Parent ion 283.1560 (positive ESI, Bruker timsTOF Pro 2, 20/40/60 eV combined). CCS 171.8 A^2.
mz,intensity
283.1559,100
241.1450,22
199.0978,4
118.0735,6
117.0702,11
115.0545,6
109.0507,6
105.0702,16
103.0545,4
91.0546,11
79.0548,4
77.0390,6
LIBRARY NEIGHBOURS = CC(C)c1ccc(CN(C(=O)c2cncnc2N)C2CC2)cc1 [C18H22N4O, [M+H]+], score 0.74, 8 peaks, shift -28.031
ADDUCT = [M+H]+
NEUTRAL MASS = 282.1481
FORMULA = C16H18N4O
FRAGMENTS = 241.1450 C14H17N4+, 199.0978 C11H11N4+, 117.0702 C9H9+, 115.0545 C9H7+, 109.0507 C4H5N4+, 105.0702 C8H9+, 91.0546 C7H7+, 77.0390 C6H5+
DIAGNOSTIC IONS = 91.0546 = benzyl/tropylium, 77.0390 = phenyl
SMILES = Cc1cc(Oc2cc(C(C)C)ccc2C)n2ncnc2n1
